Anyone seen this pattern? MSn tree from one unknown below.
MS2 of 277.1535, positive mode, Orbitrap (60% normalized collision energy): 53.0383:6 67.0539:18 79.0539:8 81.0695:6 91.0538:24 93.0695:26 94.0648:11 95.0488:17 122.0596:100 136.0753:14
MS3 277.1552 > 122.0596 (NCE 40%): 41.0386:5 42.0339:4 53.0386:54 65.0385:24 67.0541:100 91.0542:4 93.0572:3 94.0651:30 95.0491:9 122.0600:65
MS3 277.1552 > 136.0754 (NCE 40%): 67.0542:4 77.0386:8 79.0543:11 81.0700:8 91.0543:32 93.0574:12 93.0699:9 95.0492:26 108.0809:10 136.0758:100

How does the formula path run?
C15H21N2O3+ -(C8H13NO2)-> C7H8NO+
C15H21N2O3+ -(C7H11NO2)-> C8H10NO+
adduct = [M+H]+
formula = C15H20N2O3
smiles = O=C(c1cc(C)[nH]c1C)N1CCC2(CC1)CC2C(=O)O
